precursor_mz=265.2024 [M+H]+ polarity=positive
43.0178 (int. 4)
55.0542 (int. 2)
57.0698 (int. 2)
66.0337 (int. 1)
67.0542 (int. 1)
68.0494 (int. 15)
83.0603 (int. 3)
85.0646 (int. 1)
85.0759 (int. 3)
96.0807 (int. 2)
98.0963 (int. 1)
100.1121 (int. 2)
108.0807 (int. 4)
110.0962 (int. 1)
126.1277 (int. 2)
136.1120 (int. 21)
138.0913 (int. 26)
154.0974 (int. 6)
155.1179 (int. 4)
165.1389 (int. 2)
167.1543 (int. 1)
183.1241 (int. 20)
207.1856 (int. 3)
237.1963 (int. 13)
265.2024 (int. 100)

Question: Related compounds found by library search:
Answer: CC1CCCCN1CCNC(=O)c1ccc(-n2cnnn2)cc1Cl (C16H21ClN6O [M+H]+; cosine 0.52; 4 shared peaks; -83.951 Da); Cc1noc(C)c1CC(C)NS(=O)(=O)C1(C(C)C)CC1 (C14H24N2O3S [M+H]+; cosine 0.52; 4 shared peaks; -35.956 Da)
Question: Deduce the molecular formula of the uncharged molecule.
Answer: C14H24N4O
Question: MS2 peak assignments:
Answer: 183.1241 C8H15N4O+, 154.0974 C7H12N3O+, 68.0494 C4H6N+
Question: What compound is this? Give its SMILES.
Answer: CC1(Cn2cc(CNC3CCCCC3)nn2)COC1
Question: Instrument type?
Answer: Orbitrap ID-X
Question: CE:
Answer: NCE 20%
